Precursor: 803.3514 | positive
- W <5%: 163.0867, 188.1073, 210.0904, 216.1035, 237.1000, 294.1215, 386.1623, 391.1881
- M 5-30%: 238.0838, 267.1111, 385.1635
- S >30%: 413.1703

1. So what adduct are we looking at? [2M+Na]+
2. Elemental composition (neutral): C21H22N6O2
3. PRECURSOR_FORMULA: C42H44N12NaO4+
4. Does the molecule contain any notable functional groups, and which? amide; benzene ring; piperidine
5. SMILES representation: c1ccc(C(=O)N2CCCCC2C(=O)NCc2nnnn2-c2ccccc2)cc1
6. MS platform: Bruker timsTOF Pro 2
7. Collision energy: stepped 20/40/60 eV
8. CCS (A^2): 286.4
